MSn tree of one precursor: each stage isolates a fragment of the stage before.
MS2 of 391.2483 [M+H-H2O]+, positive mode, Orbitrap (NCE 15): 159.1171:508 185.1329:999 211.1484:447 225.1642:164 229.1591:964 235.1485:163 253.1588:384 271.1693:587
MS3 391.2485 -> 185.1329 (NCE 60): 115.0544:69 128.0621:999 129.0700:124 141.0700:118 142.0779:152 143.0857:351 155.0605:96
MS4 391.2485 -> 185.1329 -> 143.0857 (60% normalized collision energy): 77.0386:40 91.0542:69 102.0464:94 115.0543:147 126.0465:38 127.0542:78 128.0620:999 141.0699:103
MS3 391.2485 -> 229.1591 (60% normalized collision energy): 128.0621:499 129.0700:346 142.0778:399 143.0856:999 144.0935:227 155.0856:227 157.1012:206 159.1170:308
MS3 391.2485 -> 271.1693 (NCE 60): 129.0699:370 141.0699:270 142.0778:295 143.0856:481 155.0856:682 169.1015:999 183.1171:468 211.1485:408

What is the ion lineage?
C23H35O5+ -(C9H18O5)-> C14H17+ -(C3H6)-> C11H11+
C23H35O5+ -(C7H14O4)-> C16H21O+
C23H35O5+ -(C5H12O3)-> C18H23O2+
{"formula": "C23H36O6", "smiles": "CCC(C)C(=O)OC1CCC=C2C=CC(C)C(CCC(O)CC(O)CC(=O)O)C21", "name": "Mevinic acid", "main_family": "Trichocomaceae"}
